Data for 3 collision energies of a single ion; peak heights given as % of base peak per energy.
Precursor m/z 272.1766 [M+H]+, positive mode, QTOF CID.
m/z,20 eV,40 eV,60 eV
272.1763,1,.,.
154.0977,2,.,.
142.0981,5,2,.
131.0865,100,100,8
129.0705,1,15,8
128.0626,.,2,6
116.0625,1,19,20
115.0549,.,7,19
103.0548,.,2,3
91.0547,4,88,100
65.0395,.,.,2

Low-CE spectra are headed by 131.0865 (C10H11+); high-CE spectra are headed by 91.0547 (C7H7+).
{"fragments": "131.0865 C10H11+, 129.0705 C10H9+, 116.0625 C9H8+, 115.0549 C9H7+, 91.0547 C7H7+", "formula": "C16H21N3O", "name": "7-(2-methyl-3-phenylprop-2-en-1-yl)-octahydroimidazo[1,5-a]pyrazin-3-one", "smiles": "CC(=Cc1ccccc1)CN1CCN2C(=O)NCC2C1"}
